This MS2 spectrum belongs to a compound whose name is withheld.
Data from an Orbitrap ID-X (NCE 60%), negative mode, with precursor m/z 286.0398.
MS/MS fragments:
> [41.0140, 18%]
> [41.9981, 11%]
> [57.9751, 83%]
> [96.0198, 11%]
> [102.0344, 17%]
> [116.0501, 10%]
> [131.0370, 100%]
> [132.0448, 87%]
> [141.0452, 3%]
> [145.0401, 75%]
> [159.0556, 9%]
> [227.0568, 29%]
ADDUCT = [M-H]-
PRECURSOR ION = C12H8N5O2S-
FORMULA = C12H9N5O2S
RDBE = 11
GROUPS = amide; benzene ring
SMILES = O=C(Cn1ncc2ccccc2c1=O)Nc1nncs1
